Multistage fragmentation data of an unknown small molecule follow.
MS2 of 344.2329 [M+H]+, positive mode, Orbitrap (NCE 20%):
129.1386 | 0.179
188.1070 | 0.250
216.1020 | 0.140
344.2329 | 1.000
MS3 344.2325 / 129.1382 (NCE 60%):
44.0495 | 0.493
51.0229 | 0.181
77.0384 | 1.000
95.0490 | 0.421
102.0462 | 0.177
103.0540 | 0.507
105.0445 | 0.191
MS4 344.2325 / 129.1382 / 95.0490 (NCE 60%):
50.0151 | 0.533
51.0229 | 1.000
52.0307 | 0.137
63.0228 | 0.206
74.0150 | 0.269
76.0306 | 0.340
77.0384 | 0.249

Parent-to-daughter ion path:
C20H30N3O2+, minus C13H13NO2 gives C7H17N2+
1. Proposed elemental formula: C20H29N3O2
2. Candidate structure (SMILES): CCCN1CCN(C(=O)CN2C(=O)C(C)(C)c3cc(C)ccc32)CC1
3. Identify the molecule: 3,3,5-TRIMETHYL-1-[2-OXO-2-(4-PROPYLPIPERAZIN-1-YL)ETHYL]-2,3-DIHYDRO-1H-INDOL-2-ONE
